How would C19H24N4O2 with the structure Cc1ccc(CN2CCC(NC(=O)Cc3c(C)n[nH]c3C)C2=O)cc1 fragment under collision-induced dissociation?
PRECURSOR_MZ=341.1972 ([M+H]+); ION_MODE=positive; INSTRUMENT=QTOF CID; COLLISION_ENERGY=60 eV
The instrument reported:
68.0500 ... 9
77.0392 ... 11
79.0548 ... 13
103.0546 ... 10
105.0702 ... 95
109.0763 ... 100
137.0713 ... 4
CCS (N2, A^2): 187.6
